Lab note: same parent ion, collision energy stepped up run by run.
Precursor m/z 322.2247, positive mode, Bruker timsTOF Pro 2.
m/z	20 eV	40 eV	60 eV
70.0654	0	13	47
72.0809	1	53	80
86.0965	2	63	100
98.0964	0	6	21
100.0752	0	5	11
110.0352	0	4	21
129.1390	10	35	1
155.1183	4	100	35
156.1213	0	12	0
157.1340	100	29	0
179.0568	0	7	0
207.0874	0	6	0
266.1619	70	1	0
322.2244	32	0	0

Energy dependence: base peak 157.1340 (C8H17N2O+) at low CE -> 86.0965 (C5H12N+) at high CE.
Question: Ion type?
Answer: [M+H]+
Question: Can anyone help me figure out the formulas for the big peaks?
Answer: 266.1619 C12H20N5O2+; 157.1340 C8H17N2O+; 155.1183 C8H15N2O+; 129.1390 C7H17N2+; 110.0352 C4H4N3O+; 100.0752 C5H10NO+; 98.0964 C6H12N+; 86.0965 C5H12N+
Question: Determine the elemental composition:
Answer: C16H27N5O2
Question: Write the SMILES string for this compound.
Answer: CCCN1CCCN(C(=O)Nc2cnn(C(C)(C)C)c2)CC1=O
